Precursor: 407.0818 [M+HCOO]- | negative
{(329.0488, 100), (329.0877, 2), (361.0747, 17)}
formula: C18H16ClFN2O3
groups: amide; methoxy; carbamate; benzene ring; aryl fluoride; aryl chloride
smiles: C(=O)(OC)N1CCc2ccccc2C1C(=O)Nc1ccc(F)c(Cl)c1
instrument: Orbitrap ID-X
collision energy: 20% (normalized)
